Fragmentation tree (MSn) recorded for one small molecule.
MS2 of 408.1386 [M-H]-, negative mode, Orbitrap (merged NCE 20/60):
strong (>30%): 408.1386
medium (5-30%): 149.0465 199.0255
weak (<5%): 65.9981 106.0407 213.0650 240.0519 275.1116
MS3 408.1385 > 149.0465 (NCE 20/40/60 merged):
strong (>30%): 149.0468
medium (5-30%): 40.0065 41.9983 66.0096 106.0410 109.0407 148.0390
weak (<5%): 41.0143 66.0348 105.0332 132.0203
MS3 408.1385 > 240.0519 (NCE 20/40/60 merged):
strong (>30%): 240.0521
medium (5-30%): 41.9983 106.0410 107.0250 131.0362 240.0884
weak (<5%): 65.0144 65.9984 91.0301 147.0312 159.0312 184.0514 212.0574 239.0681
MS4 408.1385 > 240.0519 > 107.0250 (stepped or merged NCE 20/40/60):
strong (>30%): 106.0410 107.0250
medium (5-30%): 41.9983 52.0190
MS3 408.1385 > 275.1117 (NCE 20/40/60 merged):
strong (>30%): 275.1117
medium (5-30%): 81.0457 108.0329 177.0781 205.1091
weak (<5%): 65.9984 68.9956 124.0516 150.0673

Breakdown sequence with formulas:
C17H17F3N7O2- -(C6H11F3N2)-> C11H6N5O2- -(C6H3N3O)-> C5H3N2O-
FORMULA: C17H18F3N7O2
SMILES: Cc1c(C(=O)N2CCN(CC(F)(F)F)CC2)cnn1-c1nn2cccc2c(=O)[nH]1
